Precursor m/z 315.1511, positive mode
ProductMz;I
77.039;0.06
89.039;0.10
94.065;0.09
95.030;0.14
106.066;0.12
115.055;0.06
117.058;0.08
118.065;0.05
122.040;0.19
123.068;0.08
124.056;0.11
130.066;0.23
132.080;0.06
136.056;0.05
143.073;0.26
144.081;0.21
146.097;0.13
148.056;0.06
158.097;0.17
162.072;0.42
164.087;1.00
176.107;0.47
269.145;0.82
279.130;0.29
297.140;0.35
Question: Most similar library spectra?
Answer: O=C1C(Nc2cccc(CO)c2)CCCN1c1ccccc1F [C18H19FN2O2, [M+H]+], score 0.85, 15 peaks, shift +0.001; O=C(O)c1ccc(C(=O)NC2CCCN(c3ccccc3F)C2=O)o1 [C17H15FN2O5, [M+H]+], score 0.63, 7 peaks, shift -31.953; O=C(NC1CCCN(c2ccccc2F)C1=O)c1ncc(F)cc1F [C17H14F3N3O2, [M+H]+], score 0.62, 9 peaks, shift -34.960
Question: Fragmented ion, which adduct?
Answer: [M+H]+
Question: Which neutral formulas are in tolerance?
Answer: C18H19FN2O2 (+2.4 ppm), C10H24ClFN6S (-5.6 ppm), C14H25ClF2O3 (-7.0 ppm); 40 CHNOPSFCl formulas within 10 ppm
Question: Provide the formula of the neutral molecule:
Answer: C18H19FN2O2
Question: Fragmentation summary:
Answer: 297.140 C18H18FN2O+, 269.145 C17H18FN2+, 176.107 C11H14NO+, 164.087 C10H11FN+, 162.072 C10H9FN+
Question: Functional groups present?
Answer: lactam; alcohol; aniline nitrogen; benzene ring; aryl fluoride
Question: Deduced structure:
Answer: O=C1C(Nc2cccc(CO)c2)CCCN1c1cccc(F)c1
Question: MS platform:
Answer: Bruker timsTOF Pro 2
Question: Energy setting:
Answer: stepped 20/40/60 eV
Question: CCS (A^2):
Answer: 178.1
